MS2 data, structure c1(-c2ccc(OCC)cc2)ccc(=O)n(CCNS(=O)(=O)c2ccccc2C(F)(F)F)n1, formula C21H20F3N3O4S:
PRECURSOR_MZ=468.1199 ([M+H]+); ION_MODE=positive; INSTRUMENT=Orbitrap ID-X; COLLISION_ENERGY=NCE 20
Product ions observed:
Strong [over 30%] at m/z 243.1130, 468.1201.
Medium [5 to 30%] at m/z 229.0975, 257.1160.
Weak [up to 5%] at m/z 148.0757, 217.0977, 230.1052, 256.1083.
